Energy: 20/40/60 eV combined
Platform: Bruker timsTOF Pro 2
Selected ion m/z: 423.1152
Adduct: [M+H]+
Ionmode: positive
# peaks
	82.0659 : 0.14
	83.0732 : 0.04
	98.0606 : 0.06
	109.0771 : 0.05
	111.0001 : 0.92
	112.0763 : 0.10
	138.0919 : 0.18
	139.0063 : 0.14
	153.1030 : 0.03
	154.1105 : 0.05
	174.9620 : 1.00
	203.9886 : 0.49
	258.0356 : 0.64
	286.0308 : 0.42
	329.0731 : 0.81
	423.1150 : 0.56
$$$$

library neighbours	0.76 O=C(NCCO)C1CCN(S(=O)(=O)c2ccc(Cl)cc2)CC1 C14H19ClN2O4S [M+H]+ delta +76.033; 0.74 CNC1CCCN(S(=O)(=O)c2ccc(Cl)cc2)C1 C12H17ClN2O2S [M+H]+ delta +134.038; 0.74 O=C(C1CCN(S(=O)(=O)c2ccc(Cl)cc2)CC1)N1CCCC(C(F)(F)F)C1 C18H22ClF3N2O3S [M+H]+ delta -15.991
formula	C20H23ClN2O4S
precursor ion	C20H24ClN2O4S+
fragments	329.0731 C14H18ClN2O3S+, 286.0308 C12H13ClNO3S+, 258.0356 C11H13ClNO2S+, 203.9886 C7H7ClNO2S+, 174.9620 C6H4ClO2S+, 138.0919 C8H12NO+, 111.0001 C6H4Cl+, 82.0659 C5H8N+
rdbe	10
smiles	Clc1ccc(S(=O)(=O)N2CCC(C(=O)NCCOc3ccccc3)CC2)cc1
